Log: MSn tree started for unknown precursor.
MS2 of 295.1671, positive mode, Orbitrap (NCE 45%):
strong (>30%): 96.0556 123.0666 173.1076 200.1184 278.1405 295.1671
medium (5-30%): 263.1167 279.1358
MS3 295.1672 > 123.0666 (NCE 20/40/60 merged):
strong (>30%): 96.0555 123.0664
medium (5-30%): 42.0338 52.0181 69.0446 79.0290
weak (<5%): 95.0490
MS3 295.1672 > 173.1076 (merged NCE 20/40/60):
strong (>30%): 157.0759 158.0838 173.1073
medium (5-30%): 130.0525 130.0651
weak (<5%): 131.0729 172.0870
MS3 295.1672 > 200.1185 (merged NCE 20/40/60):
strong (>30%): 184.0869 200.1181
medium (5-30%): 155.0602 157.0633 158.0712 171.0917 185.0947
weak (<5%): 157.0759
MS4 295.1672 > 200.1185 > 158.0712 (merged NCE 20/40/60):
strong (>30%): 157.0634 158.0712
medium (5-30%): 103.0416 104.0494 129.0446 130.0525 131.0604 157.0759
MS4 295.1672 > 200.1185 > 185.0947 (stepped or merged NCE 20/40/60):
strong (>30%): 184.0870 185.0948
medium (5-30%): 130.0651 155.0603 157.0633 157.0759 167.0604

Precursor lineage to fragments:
C16H19N6+ -(C11H12N2)-> C5H7N4+
C16H19N6+ -(C5H6N4)-> C11H13N2+
C16H19N6+ -(C4H5N3)-> C12H14N3+ -(C3H6)-> C9H8N3+
C16H19N6+ -(C4H5N3)-> C12H14N3+ -(CH3)-> C11H11N3+
1. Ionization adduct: [M+H]+
2. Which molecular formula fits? C16H18N6
3. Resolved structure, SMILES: CC(C)c1ccc2ncnc(NCc3nccc(N)n3)c2c1
